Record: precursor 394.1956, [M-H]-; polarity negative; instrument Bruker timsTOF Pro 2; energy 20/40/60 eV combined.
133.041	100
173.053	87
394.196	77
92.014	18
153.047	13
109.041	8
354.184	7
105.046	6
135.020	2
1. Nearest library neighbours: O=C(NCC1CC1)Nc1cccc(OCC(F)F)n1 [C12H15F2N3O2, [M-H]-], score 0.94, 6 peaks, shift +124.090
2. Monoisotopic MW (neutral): 395.2020
3. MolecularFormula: C20H27F2N3O3
4. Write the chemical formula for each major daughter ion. 173.053 C7H7F2N2O-, 153.047 C7H6FN2O-, 133.041 C7H5N2O-, 109.041 C5H5N2O-, 92.014 C5H2NO-
5. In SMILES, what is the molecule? O=C(Nc1cccc(OCC(F)F)n1)C1CCC(NC(=O)C2CCCC2)CC1
